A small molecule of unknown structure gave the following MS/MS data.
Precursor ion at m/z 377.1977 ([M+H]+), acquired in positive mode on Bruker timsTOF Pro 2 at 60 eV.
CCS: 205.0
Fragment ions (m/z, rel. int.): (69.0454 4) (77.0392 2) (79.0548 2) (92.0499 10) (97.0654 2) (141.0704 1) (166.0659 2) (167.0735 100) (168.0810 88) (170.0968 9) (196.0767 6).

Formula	C22H24N4O2
Groups	amide, alcohol, aniline nitrogen, benzene ring, imidazole
Smiles	O=C(NC1CC(Cn2ccnc2)CC1O)c1cccc(Nc2ccccc2)c1
